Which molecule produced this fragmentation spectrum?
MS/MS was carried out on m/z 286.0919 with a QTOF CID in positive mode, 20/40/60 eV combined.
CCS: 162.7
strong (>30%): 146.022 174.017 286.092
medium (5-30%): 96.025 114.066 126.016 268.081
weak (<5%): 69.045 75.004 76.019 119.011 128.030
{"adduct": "[M+H]+", "neutral_mass": "285.0837", "precursor_ion": "C11H11F3N5O+", "fragments": "268.081 C11H9F3N5+; 174.017 C7H3F3NO+; 146.022 C6H3F3N+", "neutral_losses": "H2O (water) to 268.081", "formula": "C11H10F3N5O", "rdbe": "8", "groups": "amide, pyridine, trifluoromethyl", "name": "N-(1,3-dimethyl-1H-1,2,4-triazol-5-yl)-6-(trifluoromethyl)pyridine-3-carboxamide", "smiles": "Cc1nc(NC(=O)c2ccc(C(F)(F)F)nc2)n(C)n1"}
